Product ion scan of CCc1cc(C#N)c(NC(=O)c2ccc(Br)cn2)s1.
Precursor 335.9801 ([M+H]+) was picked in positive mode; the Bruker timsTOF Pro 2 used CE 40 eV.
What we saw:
**High (above 30% of base peak)** 155.945
**Mid (5-30%)** 154.033 173.955 183.940
**Low (below 5%)** 317.970 320.958
